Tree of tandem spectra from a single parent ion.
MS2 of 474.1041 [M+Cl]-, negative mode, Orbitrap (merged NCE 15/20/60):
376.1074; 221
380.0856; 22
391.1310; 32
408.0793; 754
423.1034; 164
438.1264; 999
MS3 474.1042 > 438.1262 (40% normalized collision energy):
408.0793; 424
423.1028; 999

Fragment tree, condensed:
C26H21ClN3O2S- -(ClH)-> C26H20N3O2S-
MolecularFormula: C26H21N3O2S
Compound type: Imidazoles
In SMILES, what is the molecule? COc1ccc2cc(-c3nc(-c4ccc([S+](C)[O-])cc4)[nH]c3-c3ccncc3)ccc2c1
